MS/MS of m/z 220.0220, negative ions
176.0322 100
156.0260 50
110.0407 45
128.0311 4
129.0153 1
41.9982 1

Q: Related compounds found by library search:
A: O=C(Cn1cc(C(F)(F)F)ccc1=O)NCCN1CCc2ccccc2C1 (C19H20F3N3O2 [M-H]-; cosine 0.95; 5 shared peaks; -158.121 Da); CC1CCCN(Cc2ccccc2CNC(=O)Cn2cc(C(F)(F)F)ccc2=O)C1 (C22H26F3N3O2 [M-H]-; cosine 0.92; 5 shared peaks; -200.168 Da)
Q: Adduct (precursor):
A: [M-H]-
Q: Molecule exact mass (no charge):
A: 221.0300
Q: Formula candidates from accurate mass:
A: C6H11N3O2S2 (0.0 ppm), C11H5F2NO2 (+2.0 ppm), C14H7NS (-2.9 ppm), C8H6F3NO3 (-3.2 ppm); 5 CHNOPSFCl formulas within 5 ppm
Q: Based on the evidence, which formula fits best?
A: C8H6F3NO3
Q: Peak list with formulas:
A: 176.0322 C7H5F3NO-, 156.0260 C7H4F2NO-, 128.0311 C6H4F2N-
Q: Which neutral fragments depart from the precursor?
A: CO2 (carbon dioxide) to 176.0322
Q: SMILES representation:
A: O=C(O)Cn1cc(C(F)(F)F)ccc1=O
Q: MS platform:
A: Orbitrap ID-X
Q: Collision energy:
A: 20% (normalized)
